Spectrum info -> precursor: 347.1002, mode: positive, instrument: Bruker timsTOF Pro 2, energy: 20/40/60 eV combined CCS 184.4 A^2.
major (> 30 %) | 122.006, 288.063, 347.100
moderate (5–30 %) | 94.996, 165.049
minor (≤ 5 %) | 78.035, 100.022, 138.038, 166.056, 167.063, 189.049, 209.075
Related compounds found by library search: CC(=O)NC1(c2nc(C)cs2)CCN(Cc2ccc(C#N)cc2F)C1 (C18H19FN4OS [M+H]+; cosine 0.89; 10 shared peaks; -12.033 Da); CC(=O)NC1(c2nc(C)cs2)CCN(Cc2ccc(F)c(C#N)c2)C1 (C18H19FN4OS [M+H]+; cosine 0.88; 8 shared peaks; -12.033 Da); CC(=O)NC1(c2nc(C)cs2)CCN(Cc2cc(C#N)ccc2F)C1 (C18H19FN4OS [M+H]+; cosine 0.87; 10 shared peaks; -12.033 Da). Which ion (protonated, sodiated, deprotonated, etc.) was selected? [M+H]+. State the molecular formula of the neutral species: C16H18N4OS2. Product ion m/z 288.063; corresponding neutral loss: C2H5NO. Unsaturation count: 10. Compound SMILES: CC(=O)NC1(c2nc(C)cs2)CCN(Cc2ccc(C#N)s2)C1.
